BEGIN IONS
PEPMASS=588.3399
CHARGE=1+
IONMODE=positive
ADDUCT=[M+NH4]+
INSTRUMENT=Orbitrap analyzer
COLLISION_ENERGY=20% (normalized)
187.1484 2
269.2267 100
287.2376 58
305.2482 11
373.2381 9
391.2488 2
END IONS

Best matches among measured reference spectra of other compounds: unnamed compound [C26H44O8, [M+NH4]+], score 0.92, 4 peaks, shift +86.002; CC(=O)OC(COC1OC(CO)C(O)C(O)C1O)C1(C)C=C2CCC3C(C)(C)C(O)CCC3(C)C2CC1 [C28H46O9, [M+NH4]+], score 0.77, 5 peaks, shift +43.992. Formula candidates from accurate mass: C30H42N4O7 (+1.3 ppm), C27H46ClF3N2O5 (+2.3 ppm), C29H46O11 (+3.6 ppm), C19H44F2N6O11 (+4.3 ppm), C38H47ClS (-4.6 ppm); 150 CHNOPSFCl formulas within 5 ppm. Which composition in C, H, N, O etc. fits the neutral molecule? C29H46O11. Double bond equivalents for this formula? 7. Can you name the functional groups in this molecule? carboxylic acid, ester, alcohol, glycoside. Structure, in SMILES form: C(C=C(C)CCC1C(=C)C(OC2OC(CO)C(O)C(O)C2O)CC2C(C)(C)C(O)CCC12C)OC(=O)CC(=O)O.
